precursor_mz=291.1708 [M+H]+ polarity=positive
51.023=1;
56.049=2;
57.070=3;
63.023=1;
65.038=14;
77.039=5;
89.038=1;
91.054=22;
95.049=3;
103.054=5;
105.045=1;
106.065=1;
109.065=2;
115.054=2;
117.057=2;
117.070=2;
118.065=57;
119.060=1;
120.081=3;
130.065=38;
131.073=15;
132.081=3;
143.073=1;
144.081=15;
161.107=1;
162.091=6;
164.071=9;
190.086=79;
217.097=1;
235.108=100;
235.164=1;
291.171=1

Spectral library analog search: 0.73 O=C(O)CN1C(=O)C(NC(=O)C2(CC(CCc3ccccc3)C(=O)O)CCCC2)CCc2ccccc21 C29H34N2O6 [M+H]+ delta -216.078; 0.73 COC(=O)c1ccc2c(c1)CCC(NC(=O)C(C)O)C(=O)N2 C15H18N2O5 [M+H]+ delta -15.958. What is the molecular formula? C16H22N2O3. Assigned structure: CC(C)(C)OC(=O)CN1C(=O)C(N)CCc2ccccc21. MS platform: Orbitrap ID-X, MSn scans merged into one pseudo-MS2. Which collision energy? NCE 15/20/40/60 merged.
